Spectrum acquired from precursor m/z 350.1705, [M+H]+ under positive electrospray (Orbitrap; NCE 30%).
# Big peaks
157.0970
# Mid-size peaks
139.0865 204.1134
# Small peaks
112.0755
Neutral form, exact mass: 349.1638. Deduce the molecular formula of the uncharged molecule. C17H23N3O5. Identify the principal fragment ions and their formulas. 204.1134 C11H14N3O+, 157.0970 C7H13N2O2+, 139.0865 C7H11N2O+. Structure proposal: COC(=O)c1ccccc1N(C)C(=O)CN1CCCC(O)(C(N)=O)C1. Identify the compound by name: methyl 2-[2-(3-carbamoyl-3-hydroxypiperidin-1-yl)-N-methylacetamido]benzoate.
